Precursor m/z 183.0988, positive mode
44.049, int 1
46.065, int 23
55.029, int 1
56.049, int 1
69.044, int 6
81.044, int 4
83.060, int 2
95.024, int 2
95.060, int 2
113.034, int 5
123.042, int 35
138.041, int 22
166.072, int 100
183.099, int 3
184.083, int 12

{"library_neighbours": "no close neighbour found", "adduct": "[M+H]+", "formula": "C6H10N6O", "fragments": "166.072 C6H8N5O+; 138.041 C4H4N5O+; 46.065 C2H8N+", "class": "Organic acids and derivatives > Carboxylic acids and derivatives > Carboxylic acid derivatives", "name": "dacarbazine", "smiles": "n1c[nH]c(C(N)=O)c1N=NN(C)C", "instrument": "Orbitrap ID-X", "collision_energy": "NCE 15%"}
